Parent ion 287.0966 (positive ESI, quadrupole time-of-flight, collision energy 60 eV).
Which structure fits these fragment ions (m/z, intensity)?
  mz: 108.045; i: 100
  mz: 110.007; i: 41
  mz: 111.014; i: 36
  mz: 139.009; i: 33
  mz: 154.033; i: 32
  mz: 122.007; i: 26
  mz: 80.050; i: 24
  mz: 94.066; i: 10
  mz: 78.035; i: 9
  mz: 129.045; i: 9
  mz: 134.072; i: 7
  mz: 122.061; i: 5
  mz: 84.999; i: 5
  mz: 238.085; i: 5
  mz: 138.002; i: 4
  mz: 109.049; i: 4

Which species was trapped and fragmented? [M+H]+
Neutral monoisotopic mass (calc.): 286.0888
Label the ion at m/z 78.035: C5H4N+
Seeing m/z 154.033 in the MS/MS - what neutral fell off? C7H7N3
Molecular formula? C14H14N4OS
Top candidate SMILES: COc1ccc(CSc2nnc(C)c(C)c2C#N)cn1
